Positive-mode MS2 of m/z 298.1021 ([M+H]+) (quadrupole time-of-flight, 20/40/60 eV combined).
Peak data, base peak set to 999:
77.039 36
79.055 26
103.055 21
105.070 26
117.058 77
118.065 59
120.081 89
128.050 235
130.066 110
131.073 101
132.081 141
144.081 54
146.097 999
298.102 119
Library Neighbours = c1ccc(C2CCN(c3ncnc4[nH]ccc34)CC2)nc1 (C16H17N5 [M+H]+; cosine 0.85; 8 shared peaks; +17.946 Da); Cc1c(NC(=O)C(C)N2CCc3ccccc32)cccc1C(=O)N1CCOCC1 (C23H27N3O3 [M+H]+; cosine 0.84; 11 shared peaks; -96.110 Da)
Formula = C16H15N3OS
Fragments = 146.097 C10H12N+; 132.081 C9H10N+; 131.073 C9H9N+; 130.066 C9H8N+; 128.050 C9H6N+
Rdbe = 11
Smiles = CC(c1nc(-c2cccs2)no1)N1CCc2ccccc21
Name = 1-{1-[3-(thiophen-2-yl)-1,2,4-oxadiazol-5-yl]ethyl}-2,3-dihydro-1H-indole
